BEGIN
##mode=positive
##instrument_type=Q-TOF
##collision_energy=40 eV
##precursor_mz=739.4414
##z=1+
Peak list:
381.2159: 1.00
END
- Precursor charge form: [2M+Na]+
- Molecular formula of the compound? C21H30N2O3
- What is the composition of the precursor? C42H60N4NaO6+
- RDB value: 8
